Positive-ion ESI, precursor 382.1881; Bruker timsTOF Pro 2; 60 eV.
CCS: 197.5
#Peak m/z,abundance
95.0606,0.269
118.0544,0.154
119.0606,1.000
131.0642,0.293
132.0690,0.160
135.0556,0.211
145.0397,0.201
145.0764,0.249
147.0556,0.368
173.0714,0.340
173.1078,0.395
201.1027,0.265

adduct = [M+H]+
formula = C20H23N5O3
smiles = Cc1cnn(Cc2cc(C(=O)Nc3ccccc3N3CCC(O)CC3)no2)c1
name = N-[2-(4-hydroxypiperidin-1-yl)phenyl]-5-[(4-methyl-1H-pyrazol-1-yl)methyl]-1,2-oxazole-3-carboxamide
